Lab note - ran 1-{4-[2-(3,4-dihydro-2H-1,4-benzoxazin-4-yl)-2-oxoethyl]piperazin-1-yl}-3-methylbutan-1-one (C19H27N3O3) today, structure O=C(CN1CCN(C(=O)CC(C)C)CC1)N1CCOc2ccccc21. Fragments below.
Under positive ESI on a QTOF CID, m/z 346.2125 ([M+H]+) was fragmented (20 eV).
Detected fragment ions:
183.150 = 100
346.213 = 83
262.155 = 40
99.092 = 9
